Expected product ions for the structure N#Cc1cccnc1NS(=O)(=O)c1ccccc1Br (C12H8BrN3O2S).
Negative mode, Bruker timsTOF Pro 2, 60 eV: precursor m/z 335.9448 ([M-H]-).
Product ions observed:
65.015,2%
78.920,100%
116.026,72%
141.045,5%
165.045,2%
CCS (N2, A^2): 159.6
